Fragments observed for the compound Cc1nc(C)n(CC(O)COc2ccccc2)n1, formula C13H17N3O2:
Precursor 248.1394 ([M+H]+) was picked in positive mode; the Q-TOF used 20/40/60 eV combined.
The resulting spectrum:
77.0394 15 C6H5+
79.0550 3 C6H7+
95.0497 2 C6H7O+
98.0718 91 C4H8N3+
105.0704 6 C8H9+
107.0497 3 C7H7O+
110.0718 13 C5H8N3+
133.0650 4 C9H9O+
138.1031 4 C7H12N3+
154.0978 9 C7H12N3O+
248.1398 100 C13H18N3O2+
Collision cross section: 159.5
